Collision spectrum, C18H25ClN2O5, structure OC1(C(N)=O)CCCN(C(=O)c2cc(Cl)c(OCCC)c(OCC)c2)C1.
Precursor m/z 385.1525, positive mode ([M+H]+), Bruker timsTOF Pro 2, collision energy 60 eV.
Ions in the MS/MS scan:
strong (>30%): 170.9847 142.9898
medium (5-30%): 107.0130 199.0160 114.9949 79.0182
